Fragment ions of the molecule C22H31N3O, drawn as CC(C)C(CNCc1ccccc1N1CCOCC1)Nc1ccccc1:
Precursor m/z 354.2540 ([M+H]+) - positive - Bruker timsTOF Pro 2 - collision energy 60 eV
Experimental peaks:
91.054 46 C7H7+
105.070 8 C8H9+
117.057 29 C8H7N+
118.065 100 C8H8N+
120.081 43 C8H10N+
130.065 20 C9H8N+
131.073 34 C9H9N+
132.080 27 C9H10N+
133.088 15 C9H11N+
146.097 49 C10H12N+
148.112 55 C10H14N+
176.107 27 C11H14NO+
Ion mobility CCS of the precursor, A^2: 187.7
